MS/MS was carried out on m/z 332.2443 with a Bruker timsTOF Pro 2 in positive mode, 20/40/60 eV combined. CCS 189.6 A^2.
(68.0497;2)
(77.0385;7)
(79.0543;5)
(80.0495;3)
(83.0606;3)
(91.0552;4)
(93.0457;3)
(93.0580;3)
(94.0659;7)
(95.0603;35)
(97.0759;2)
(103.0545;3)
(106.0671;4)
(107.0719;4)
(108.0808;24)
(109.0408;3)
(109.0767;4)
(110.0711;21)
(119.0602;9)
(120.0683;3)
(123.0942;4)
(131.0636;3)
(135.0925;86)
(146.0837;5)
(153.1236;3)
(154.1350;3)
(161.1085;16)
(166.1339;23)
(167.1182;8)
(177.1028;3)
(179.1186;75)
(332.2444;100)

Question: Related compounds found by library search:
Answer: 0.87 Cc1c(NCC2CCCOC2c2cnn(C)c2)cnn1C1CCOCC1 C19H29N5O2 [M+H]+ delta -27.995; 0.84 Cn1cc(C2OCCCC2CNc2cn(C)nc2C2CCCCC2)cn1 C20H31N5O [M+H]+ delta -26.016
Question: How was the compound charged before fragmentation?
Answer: [M+H]+
Question: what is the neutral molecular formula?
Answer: C18H29N5O
Question: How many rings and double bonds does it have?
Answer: 7
Question: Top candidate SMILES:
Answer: Cc1c(NCC2CCCOC2c2cnn(C)c2)cnn1CC(C)C
